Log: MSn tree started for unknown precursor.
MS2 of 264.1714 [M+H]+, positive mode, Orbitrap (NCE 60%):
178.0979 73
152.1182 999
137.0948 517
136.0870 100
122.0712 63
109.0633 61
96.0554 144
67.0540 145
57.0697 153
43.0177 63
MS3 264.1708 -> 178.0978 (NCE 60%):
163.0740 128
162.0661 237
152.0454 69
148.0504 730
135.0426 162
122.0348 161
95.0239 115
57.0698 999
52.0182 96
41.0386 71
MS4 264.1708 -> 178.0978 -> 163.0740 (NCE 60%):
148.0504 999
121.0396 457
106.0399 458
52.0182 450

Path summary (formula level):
C14H22N3O2+ -(C5H10O)-> C9H12N3O+ -(CH3)-> C8H9N3O+
Formula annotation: C14H21N3O2
Inferred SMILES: CC(C)(C)c1ncc(NC(=O)C2CCOCC2)cn1
